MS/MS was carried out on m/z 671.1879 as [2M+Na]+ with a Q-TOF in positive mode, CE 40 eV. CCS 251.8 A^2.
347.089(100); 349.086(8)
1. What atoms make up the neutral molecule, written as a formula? C14H17ClN4O3
2. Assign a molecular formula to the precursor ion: C28H34Cl2N8NaO6+
